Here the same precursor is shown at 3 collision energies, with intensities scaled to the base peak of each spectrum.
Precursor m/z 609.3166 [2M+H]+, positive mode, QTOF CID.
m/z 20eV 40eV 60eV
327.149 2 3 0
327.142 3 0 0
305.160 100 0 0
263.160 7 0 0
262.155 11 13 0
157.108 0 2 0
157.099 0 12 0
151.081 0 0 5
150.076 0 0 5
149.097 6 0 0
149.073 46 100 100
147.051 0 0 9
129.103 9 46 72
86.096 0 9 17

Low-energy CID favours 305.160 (C15H21N4O3+), whereas high-energy CID favours 149.073 (C8H9N2O+).
FRAGMENTS: 305.160 C15H21N4O3+, 262.155 C14H20N3O2+, 157.099 C7H13N2O2+, 149.073 C8H9N2O+, 129.103 C6H13N2O+, 86.096 C5H12N+
FORMULA: C15H20N4O3
SMILES: CCC(C)C(NC(N)=O)C(=O)Nc1ccc2oc(C)nc2c1
